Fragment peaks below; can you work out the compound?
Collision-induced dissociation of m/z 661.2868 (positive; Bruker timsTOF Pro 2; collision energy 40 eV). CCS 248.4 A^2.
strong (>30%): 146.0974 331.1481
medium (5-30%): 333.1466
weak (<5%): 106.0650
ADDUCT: [2M+H]+
PRECURSOR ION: C36H45N4O4S2+
FRAGMENTS: 146.0974 C10H12N+; 106.0650 C7H8N+
FORMULA: C18H22N2O2S
RDBE: 9
GROUPS: sulfone, aniline nitrogen, benzene ring, pyrrolidine
SMILES: CCS(=O)(=O)c1ccc(NC2CCN(c3ccccc3)C2)cc1
